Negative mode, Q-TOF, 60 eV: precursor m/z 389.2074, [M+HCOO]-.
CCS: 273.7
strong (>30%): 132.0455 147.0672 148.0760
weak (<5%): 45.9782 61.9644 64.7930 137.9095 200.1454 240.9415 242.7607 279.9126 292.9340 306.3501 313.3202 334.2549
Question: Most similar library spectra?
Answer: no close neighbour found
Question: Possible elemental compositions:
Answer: C20H28N2O3 (-2.3 ppm), C20H31ClF2 (+2.8 ppm), C17H29FN2O4 (-5.6 ppm), C10H29FN8O2S (-7.6 ppm); 27 CHNOPSFCl formulas within 10 ppm
Question: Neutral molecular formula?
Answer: C20H28N2O3
Question: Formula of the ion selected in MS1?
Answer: C21H29N2O5-
Question: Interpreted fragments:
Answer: 148.0760 C9H10NO-, 132.0455 C8H6NO-
Question: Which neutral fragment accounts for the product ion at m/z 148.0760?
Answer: C12H19NO4
Question: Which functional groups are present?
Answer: amide, benzene ring
Question: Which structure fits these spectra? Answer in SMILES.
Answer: CCOC1CC(NC(=O)Cc2ccc(NC(C)=O)cc2)C12CCCC2
